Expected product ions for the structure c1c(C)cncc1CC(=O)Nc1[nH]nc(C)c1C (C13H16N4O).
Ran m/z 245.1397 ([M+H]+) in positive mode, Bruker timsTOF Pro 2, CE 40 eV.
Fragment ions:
134.0609 ... 100 C8H8NO+
112.0878 ... 33 C5H10N3+
106.0662 ... 19 C7H8N+
77.0397 ... 7 C6H5+
79.0555 ... 6
95.0612 ... 5 C5H7N2+
